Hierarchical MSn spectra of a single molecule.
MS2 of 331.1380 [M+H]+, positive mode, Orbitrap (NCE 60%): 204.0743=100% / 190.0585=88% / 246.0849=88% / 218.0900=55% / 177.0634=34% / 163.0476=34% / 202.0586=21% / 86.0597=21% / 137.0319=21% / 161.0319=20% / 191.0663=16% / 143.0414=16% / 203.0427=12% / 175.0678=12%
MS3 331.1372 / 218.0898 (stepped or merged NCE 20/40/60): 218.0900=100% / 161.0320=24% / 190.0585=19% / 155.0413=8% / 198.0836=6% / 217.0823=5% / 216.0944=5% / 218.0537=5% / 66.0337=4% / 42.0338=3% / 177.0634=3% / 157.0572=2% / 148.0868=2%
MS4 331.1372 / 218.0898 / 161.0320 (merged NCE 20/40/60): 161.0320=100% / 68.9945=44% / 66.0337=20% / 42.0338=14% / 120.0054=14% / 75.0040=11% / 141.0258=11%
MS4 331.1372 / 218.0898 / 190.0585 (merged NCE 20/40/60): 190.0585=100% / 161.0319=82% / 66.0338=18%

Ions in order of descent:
C14H18F3N4O2+, minus C5H7NO2 gives C9H11F3N3+, minus C3H7N gives C6H4F3N2+
C14H18F3N4O2+, minus C5H7NO2 gives C9H11F3N3+, minus C2H4 gives C7H7F3N3+
{"formula": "C14H17F3N4O2", "smiles": "Cc1nc(N2CCOC(C(=O)NC3CC3)C2)cc(C(F)(F)F)n1"}
